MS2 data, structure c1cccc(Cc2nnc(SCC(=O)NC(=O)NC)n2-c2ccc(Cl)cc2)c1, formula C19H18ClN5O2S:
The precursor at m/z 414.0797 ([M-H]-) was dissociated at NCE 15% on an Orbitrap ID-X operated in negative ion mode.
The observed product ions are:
58.0292(3) = C2H4NO- / 298.0201(7) / 300.0357(24)
314.0514(17) / 340.0307(13) / 357.0570(100) = C17H14ClN4OS-
414.0789(14) = C19H17ClN5O2S-
